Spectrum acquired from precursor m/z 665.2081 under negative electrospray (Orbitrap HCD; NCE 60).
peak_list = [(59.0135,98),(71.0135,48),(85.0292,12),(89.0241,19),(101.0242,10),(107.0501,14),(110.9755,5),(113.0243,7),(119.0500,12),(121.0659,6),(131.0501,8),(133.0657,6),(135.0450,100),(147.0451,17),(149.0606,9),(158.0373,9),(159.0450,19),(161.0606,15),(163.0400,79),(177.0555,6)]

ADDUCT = [M+HCOO]-
FORMULA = C30H36O14
FRAGMENTS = 163.0400 C9H7O3-; 135.0450 C8H7O2-; 59.0135 C2H3O2-
DIAGNOSTIC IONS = 59.0135 = acetate or sugar cross-ring ion
CLASS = Prenol lipids / Terpene glycosides
SMILES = CC1=CC(=O)C2(OC3OC(C)C(O)C(O)C3OC(=O)C=Cc3ccccc3)C=COC(OC3OC(CO)C(O)C(O)C3O)C12
